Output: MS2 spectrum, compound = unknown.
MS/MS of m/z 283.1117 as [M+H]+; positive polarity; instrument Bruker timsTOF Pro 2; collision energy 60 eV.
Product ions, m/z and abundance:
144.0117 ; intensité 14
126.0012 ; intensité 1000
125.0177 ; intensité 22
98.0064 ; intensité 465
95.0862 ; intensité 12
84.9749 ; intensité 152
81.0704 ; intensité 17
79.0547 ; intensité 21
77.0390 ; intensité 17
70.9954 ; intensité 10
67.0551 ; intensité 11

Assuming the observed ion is [M+H]+, M is 283.1117 - 1.0073 = 282.1044 Da.
10 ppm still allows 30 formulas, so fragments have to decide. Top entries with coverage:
C13H18N2O3S +2.2 ppm, 100%
C9H17F2N4O2P -4.6 ppm, 91%
C7H19N6O2PS +5.8 ppm, 100%
C11H15FN6S -6.6 ppm, 91%
Tied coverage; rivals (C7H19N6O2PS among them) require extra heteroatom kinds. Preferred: C13H18N2O3S, +2.2 ppm, RDBE 6.
Fragments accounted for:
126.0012 C5H4NOS+, loss of C8H15NO2
98.0064 C4H4NS+, loss of C9H15NO3
All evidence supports C13H18N2O3S with the connectivity OC(=O)CCC1CCCCN1C(=O)c1csc(C)n1.
